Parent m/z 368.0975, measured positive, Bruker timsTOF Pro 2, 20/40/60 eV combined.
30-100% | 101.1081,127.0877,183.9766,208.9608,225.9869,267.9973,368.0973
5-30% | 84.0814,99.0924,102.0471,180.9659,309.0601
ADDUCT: [M+H]+
NEUTRAL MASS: 367.0895
PRECURSOR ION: C16H23BrN3O2+
FRAGMENTS: 309.0601 C14H18BrN2O+; 267.9973 C11H11BrNO2+; 225.9869 C9H9BrNO+; 208.9608 C9H6BrO+; 183.9766 C7H7BrN+; 180.9659 C8H6Br+; 127.0877 C6H11N2O+; 101.1081 C5H13N2+
FORMULA: C16H22BrN3O2
RDBE: 7
GROUPS: amide; secondary amine; benzene ring; piperazine; aryl bromide
SMILES: CC(=O)NC(CC(=O)N1CCNCC1C)c1ccc(Br)cc1
